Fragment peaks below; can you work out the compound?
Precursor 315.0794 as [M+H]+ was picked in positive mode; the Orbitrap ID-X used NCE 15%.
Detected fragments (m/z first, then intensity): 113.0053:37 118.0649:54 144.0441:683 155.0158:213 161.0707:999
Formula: C16H14N2O3S
Smiles: O=C(O)CC(NC(=O)c1ccc2cc[nH]c2c1)c1cccs1
Name: 3-[(1H-indol-6-yl)formamido]-3-(thiophen-2-yl)propanoic acid
